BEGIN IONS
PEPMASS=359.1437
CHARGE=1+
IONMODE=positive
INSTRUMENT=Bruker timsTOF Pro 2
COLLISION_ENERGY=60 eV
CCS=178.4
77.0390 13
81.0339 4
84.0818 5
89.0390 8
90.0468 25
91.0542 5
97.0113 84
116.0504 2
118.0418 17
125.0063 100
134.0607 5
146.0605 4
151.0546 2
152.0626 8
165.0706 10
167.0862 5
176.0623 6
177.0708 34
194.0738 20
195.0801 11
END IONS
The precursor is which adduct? [M+H]+
Monoisotopic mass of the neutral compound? 358.1351
Can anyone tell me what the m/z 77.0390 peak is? C6H5+
Mass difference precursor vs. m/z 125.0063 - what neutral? C13H18N2O2
Do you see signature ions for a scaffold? 91.0542 = benzyl/tropylium, 84.0818 = tetrahydropyridinium (piperidine type), 77.0390 = phenyl
Provide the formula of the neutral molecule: C19H22N2O3S
Structure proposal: NC1CCCN(C(=O)c2ccccc2CS(=O)(=O)c2ccccc2)C1
